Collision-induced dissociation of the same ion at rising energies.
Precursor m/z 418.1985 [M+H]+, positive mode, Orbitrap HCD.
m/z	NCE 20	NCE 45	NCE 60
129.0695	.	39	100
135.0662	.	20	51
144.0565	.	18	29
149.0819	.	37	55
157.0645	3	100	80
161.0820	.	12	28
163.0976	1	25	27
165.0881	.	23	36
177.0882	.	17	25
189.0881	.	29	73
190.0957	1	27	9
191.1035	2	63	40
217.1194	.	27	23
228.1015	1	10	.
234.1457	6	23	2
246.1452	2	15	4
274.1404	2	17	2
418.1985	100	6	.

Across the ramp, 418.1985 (C22H24N7O2+) is the base peak at the low end and 129.0695 (C10H9+) at the high end.
Fragments	274.1404 C12H16N7O+, 246.1452 C11H16N7+, 234.1457 C10H16N7+, 228.1015 C14H14NO2+, 217.1194 C10H13N6+, 191.1035 C8H11N6+, 190.0957 C8H10N6+, 189.0881 C8H9N6+
Formula	C22H23N7O2
Smiles	n1cnc2c(nnn2CC)c1N1CCN(C(=O)COc2ccc3ccccc3c2)CC1
